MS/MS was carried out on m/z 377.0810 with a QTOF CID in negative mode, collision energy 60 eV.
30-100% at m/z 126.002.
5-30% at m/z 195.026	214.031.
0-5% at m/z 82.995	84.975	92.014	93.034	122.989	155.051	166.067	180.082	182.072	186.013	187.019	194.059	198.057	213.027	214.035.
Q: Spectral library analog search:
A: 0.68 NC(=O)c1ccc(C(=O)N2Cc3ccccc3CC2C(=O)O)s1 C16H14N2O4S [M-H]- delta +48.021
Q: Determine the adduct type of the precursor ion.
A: [M+HCOO]-
Q: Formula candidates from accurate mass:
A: C16H16N2O4S (-0.8 ppm), C16H19ClF2OS (+4.4 ppm), C7H15F3N8S2 (+4.5 ppm), C13H23ClF2OS2 (-5.7 ppm), C11H22ClFN2O2S2 (+9.9 ppm); 89 CHNOPSFCl formulas within 10 ppm
Q: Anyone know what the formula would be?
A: C16H16N2O4S
Q: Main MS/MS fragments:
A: 126.002 C5H4NOS-; 93.034 C6H5O-
Q: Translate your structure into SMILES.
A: NC(=O)c1ccc(C(=O)N2CCOc3ccccc3C2CO)s1
